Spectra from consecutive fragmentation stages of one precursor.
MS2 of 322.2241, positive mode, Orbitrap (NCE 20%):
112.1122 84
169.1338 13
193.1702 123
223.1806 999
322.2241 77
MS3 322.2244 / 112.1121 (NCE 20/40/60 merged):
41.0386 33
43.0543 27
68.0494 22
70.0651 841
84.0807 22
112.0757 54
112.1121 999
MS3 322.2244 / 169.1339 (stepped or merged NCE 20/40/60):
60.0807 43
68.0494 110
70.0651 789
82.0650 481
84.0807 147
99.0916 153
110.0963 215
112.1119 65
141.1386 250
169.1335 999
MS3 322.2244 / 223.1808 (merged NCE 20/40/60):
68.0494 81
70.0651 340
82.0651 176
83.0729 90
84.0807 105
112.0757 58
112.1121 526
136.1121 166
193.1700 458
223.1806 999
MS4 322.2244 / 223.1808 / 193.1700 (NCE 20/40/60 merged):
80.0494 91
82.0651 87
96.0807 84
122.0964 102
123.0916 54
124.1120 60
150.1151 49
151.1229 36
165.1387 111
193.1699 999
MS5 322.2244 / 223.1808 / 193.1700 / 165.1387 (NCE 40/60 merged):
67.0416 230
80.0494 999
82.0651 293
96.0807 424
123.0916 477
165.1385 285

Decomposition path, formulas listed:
C16H28N5O2+, minus C9H14N4O2 gives C7H14N+
C16H28N5O2+, minus C7H11N3O gives C9H17N2O+
C16H28N5O2+, minus C3H5N3O gives C13H23N2O+, minus CH2O gives C12H21N2+, minus C2H4 gives C10H17N2+
What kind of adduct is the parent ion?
[M+H]+
Which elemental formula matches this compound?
C16H27N5O2
Annotation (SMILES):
CC(C)N1CCCC(N2CCCC(n3cc(CO)nn3)C2)C1=O
